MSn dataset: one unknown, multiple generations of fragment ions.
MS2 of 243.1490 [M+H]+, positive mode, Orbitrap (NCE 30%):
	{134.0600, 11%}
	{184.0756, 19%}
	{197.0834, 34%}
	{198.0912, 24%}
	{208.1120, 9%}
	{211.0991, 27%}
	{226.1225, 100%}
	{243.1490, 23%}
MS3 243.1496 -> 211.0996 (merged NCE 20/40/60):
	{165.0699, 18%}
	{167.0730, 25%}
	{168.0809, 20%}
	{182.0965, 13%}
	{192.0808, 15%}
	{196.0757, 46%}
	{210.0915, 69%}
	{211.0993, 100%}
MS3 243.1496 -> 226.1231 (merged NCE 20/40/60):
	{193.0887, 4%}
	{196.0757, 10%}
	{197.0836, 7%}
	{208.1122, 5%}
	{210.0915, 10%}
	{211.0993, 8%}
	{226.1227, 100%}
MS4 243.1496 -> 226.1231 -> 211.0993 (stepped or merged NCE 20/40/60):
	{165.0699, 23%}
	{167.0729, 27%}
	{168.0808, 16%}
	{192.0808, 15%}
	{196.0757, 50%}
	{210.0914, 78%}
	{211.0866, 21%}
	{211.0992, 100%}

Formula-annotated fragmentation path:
C15H19N2O+ -(CH6N)-> C14H13NO+
C15H19N2O+ -(H3N)-> C15H16NO+ -(CH3)-> C14H13NO+
Predicted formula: C15H18N2O
Natural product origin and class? Alkaloids; Pseudoalkaloids; Terpenoid alkaloids
Structure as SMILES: CC=C1C2C=C(C)CC1(N)c1ccc(=O)[nH]c1C2
Name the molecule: Huperzine A
